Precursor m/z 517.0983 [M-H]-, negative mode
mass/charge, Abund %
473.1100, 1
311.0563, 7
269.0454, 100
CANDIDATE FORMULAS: C24H21F2N2O7P (+0.3 ppm), C14H19F5N10O2S2 (+0.3 ppm), C18H26ClF6O6P (-0.8 ppm), C24H22O13 (-0.9 ppm); 313 CHNOPSFCl formulas within 5 ppm
FORMULA: C24H22O13
PRECURSOR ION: C24H21O13-
NP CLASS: Shikimates and Phenylpropanoids; Flavonoids
NAME: 6''-Malonylcosmosiin
SMILES: O=C(O)CC(=O)OCC1OC(Oc2cc(O)c3c(=O)cc(-c4ccc(O)cc4)oc3c2)C(O)C(O)C1O
MAIN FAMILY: Asteraceae
INSTRUMENT: Orbitrap ID-X
COLLISION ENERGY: NCE 20
